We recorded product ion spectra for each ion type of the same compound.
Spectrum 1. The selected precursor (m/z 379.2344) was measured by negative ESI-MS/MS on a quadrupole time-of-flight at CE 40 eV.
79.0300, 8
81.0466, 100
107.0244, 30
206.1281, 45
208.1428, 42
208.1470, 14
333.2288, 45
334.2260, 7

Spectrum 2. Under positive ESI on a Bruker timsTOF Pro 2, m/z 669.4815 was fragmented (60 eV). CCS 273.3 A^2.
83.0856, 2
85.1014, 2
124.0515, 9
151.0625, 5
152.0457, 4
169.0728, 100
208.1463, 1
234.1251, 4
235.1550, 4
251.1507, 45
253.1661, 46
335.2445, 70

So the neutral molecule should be 334.2362 from 379.2344 as [M+HCOO]-, 334.2371 from 669.4815 as [2M+H]+.
Q: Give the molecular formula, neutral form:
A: C18H30N4O2
Q: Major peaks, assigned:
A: from the [2M+H]+ precursor, 335.2445 C18H31N4O2+, 253.1661 C12H21N4O2+, 251.1507 C12H19N4O2+, 169.0728 C6H9N4O2+, 124.0515 C5H6N3O+
Q: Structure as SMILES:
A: CC(NC(=O)c1cnn(CC(=O)NC2CCCCC2)c1)C(C)(C)C
